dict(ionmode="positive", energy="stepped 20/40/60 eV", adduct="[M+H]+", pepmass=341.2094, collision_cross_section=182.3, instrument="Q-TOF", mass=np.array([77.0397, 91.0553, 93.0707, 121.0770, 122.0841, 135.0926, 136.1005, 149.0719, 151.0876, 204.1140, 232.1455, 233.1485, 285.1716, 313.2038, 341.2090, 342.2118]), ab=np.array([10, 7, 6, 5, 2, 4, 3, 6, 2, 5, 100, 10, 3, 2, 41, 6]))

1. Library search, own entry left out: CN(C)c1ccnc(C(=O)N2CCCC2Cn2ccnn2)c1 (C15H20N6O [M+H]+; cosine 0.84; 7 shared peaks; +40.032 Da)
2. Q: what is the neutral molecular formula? C18H24N6O
3. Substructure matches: amide, pyrrolidine
4. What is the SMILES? CCc1nnc(C)cc1C(=O)N1CCCC1Cn1cc(C2CC2)nn1
